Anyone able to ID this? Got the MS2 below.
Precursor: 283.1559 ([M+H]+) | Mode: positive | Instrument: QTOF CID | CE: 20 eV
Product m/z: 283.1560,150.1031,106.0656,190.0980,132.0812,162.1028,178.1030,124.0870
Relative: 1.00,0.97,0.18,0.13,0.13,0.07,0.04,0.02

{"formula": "C16H18N4O", "smiles": "Cc1ccnc(N(C)C2CCN(c3ccccc3)C2=O)n1"}
